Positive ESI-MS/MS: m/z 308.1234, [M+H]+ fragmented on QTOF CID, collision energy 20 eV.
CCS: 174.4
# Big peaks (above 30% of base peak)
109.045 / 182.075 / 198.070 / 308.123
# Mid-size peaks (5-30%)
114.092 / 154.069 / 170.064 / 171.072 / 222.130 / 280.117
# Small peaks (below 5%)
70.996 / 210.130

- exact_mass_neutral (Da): 307.1155
- Annotated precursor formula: C15H19FN3OS+
- List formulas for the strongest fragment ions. 222.130 C13H17FNO+; 198.070 C8H12N3OS+; 109.045 C7H6F+
- What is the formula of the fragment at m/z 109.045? C7H6F+
- what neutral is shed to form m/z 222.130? C2H2N2S
- Telltale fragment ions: 109.045 = fluorobenzyl
- Empirical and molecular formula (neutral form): C15H18FN3OS
- Calculate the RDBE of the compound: 8
- Which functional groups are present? tertiary amine, benzene ring, piperidine, aryl fluoride
- SMILES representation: Fc1ccc(COC2CCN(Cc3csnn3)CC2)cc1
